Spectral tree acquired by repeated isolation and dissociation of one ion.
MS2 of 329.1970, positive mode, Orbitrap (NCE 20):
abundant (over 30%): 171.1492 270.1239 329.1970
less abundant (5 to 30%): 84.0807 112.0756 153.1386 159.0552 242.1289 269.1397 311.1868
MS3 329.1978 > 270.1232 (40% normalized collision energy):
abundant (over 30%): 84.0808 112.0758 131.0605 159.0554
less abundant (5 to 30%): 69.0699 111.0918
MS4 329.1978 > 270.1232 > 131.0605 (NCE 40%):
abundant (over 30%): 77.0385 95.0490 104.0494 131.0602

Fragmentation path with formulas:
C18H25N4O2+ -(C3H9N)-> C15H16N3O2+ -(C7H9NO2)-> C8H7N2+
1. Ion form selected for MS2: [M+H]+
2. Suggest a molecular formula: C18H24N4O2
3. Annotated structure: CCCNC(=O)C1CCCN(C(=O)Cc2ccc3cn[nH]c3c2)C1
4. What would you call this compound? 1-[2-(1H-indazol-6-yl)acetyl]-N-propylpiperidine-3-carboxamide
